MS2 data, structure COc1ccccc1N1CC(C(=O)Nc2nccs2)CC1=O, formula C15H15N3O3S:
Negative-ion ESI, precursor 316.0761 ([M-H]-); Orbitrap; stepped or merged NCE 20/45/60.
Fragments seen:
strong (>30%): 99.002 181.007 316.075
medium (5-30%): 41.998 123.019 153.012 204.066 258.087
